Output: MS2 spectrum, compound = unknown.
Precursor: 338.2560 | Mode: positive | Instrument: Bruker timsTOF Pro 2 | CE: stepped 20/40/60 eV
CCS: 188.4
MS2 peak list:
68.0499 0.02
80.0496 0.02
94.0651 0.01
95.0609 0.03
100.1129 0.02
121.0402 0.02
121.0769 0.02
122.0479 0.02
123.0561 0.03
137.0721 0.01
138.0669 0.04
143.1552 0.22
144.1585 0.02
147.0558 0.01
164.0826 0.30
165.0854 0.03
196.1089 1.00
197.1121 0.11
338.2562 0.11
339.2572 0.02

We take [M+H]+, so the intact neutral weighs 338.2560 - 1.0073 = 337.2487 Da.
10 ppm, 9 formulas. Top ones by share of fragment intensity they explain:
C17H31N5O2 +2.8 ppm, 90%
C12H32ClN9 +5.3 ppm, 84%
C12H29F2N9 -7.9 ppm, 29%
C22H31N3 -9.1 ppm, 17%
C17H31N5O2 was retained as the molecular formula: +2.8 ppm, RDBE 5, best fragment agreement.
My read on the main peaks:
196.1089 C9H14N3O2+, loss of C8H18N2
164.0826 C8H10N3O+, loss of C9H22N2O
143.1552 C8H19N2+, loss of C9H13N3O2
138.0669 C6H8N3O+, loss of C11H24N2O
123.0561 C6H7N2O+, loss of C11H25N3O
Substructures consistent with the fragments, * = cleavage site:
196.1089 *C(=O)Nc1c(C)nn(CCOC)c1C
164.0826 *CCn1nc(C)c(NC(*)=O)c1C
143.1552 *N1CCN(C)CC1C(C)C
138.0669 *C(=O)Nc1c(C)nn(*)c1C
Our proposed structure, COCCn1nc(C)c(NC(=O)N2CCN(C)CC2C(C)C)c1C, matches the formula C17H31N5O2.
